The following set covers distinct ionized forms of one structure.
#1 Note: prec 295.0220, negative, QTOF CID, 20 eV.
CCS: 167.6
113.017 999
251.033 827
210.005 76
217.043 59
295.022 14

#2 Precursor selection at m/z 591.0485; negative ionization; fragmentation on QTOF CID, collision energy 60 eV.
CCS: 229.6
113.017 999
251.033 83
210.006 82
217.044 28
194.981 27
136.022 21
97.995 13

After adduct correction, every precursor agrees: 296.0293 from 295.0220 as [M-H]-, 296.0279 from 591.0485 as [2M-H]-.
Provide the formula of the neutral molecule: C12H12N2O3S2. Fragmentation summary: from the [2M-H]- precursor, 251.033 C11H11N2OS2-, 113.017 C4H5N2S-. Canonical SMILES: C(NC(=O)C(C)c1cccs1)c1nc(C(=O)O)cs1.
